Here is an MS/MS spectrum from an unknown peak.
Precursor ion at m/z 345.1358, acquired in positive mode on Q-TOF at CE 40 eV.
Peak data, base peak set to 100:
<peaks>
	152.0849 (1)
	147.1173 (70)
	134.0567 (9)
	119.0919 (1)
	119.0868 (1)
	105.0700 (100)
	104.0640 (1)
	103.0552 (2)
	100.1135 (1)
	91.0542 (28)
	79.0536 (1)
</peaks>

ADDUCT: [M+Na]+
FORMULA: C15H22N4O2S
SMILES: CC(C)Cc1ccc(CS(=O)(=O)C(C)c2nnnn2C)cc1
